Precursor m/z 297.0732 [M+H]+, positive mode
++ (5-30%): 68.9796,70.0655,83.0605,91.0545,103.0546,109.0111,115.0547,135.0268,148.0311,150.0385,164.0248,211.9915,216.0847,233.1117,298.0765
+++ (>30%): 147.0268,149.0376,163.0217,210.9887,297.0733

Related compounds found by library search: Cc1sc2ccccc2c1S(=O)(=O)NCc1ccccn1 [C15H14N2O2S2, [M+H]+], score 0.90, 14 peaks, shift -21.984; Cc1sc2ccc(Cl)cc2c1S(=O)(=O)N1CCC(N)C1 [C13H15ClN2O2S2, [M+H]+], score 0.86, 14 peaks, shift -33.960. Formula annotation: C13H16N2O2S2. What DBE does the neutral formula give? 7. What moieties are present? primary amine; sulfonamide; benzene ring; pyrrolidine; thiophene. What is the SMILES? Cc1sc2ccccc2c1S(=O)(=O)N1CCC(N)C1. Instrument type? Bruker timsTOF Pro 2. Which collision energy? 20/40/60 eV combined. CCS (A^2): 168.6.
